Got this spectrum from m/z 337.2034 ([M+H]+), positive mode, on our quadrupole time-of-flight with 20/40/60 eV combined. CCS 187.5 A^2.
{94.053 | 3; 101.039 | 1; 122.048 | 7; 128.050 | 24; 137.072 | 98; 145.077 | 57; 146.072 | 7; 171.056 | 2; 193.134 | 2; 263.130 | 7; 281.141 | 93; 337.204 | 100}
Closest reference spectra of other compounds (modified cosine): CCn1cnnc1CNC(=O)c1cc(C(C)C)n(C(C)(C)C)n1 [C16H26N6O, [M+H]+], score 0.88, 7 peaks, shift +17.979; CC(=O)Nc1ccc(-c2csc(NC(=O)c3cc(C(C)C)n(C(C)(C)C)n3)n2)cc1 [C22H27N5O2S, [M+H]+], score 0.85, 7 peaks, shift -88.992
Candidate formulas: C12H26ClFN8 (+2.5 ppm), C20H24N4O (+3.3 ppm), C16H30ClFN2O2 (-5.5 ppm), C13H21FN10 (+7.9 ppm); 24 CHNOPSFCl formulas within 10 ppm
Give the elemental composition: C20H24N4O
Label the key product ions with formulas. 281.141 C16H17N4O+; 263.130 C16H15N4+; 146.072 C8H8N3+; 145.077 C9H9N2+; 137.072 C7H9N2O+; 128.050 C9H6N+
Unsaturation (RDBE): 11
What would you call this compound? 1-tert-butyl-5-(propan-2-yl)-N-(quinolin-2-yl)-1H-pyrazole-3-carboxamide
Best-matching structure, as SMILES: CC(C)c1cc(C(=O)Nc2ccc3ccccc3n2)nn1C(C)(C)C
